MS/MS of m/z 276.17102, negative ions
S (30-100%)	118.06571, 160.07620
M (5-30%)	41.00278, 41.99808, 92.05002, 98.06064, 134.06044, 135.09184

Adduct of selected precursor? [M-H]-. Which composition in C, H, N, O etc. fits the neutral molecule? C15H23N3O2. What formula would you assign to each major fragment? 160.07620 C10H10NO-, 118.06571 C8H8N-, 41.99808 CNO-. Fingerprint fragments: 41.99808 = cyanate. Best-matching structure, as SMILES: CNCCCC(=O)NC(C)c1cccc(NC(C)=O)c1. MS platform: Orbitrap ID-X. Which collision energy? NCE 60%.
